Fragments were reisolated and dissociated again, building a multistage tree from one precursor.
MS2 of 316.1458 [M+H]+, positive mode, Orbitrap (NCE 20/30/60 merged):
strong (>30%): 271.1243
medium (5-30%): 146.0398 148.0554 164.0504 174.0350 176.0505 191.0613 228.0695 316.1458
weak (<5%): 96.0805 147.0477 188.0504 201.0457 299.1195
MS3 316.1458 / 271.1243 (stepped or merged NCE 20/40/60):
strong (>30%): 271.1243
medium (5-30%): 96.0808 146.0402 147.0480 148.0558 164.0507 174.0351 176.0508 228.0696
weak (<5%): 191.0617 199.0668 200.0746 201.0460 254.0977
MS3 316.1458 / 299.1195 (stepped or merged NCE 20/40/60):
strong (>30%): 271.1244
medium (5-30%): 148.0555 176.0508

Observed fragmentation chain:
C17H19FN3O2+, minus CH3NO gives C16H16FN2O+
C17H19FN3O2+, minus H3N gives C17H16FN2O2+
FORMULA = C17H18FN3O2
SMILES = c1cc(F)cc2cc(C(=O)NC3(C(N)=O)CCCCC3)cnc12
